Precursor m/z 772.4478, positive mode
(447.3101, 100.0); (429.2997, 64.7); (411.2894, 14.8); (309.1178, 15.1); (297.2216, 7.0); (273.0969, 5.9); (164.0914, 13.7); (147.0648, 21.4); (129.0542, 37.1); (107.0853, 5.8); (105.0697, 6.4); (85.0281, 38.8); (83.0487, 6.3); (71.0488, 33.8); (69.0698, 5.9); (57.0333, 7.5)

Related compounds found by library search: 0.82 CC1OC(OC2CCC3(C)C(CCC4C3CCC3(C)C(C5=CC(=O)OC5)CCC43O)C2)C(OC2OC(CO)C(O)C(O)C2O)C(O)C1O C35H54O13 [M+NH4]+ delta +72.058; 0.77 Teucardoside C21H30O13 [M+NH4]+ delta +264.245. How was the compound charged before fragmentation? [M+NH4]+. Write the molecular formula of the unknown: C39H62O14. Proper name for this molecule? 25(R)-3. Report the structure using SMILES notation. CC1CCC2(OC1)OC1CC3C4CC(=O)C5CC(OC6OC(CO)C(O)C(O)C6OC6OC(C)C(O)C(O)C6O)CCC5(C)C4CCC3(C)C1(O)C2C. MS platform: Orbitrap ID-X, MSn scans merged into one pseudo-MS2. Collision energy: stepped or merged NCE 15/20/40/60.
